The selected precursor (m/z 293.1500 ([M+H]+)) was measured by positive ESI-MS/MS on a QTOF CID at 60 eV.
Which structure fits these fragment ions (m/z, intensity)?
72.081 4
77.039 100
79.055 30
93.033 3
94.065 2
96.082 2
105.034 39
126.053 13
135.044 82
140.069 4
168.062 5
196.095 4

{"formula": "C15H20N2O4", "smiles": "NC(=O)CC1(O)CCCN(Cc2cccc3c2OCO3)C1"}
